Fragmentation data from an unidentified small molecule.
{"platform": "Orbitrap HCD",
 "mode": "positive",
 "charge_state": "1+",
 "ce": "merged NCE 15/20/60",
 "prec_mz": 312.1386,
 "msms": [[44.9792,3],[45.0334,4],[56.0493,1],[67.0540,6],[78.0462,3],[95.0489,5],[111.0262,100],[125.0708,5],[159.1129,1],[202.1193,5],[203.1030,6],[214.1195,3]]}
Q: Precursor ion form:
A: [M+H]+
Q: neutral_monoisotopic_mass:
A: 311.1304
Q: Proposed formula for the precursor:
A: C14H22N3O3S+
Q: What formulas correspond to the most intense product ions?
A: 202.1193 C8H16N3O3+; 125.0708 C6H9N2O+; 111.0262 C6H7S+; 95.0489 C6H7O+; 45.0334 C2H5O+
Q: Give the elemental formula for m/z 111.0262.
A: C6H7S+
Q: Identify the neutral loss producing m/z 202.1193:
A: C6H6S
Q: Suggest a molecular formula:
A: C14H21N3O3S
Q: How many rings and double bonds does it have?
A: 6
Q: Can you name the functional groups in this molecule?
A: amide; methoxy; urea; piperazine; thiophene
Q: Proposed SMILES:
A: COCC(=O)N1CCN(C(=O)NCc2ccc(C)s2)CC1
